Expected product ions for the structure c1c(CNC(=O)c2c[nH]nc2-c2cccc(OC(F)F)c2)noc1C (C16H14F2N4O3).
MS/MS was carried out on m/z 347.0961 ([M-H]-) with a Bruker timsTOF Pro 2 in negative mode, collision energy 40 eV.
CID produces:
82.0298,100 (C4H4NO-) | 84.0458,7 (C4H6NO-) | 111.0570,7 | 141.0453,8 (C9H5N2-) | 159.0565,8 (C9H7N2O-) | 160.0333,4 | 161.0519,4 (C9H6FN2-) | 171.0562,4 (C10H7N2O-) | 180.0389,23 | 188.0392,4 (C10H5FN2O-) | 189.0467,7 (C10H6FN2O-) | 198.0438,13 (C11H6N2O2-) | 199.0381,8 | 208.0458,8 (C10H6F2N2O-) | 209.0521,20 | 214.0623,72 (C11H8N3O2-) | 234.0475,9 | 236.0403,5 (C11H6F2N2O2-) | 244.0530,4 (C12H7FN3O2-) | 264.0586,36 (C12H8F2N3O2-)
Ion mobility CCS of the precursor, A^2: 180.6
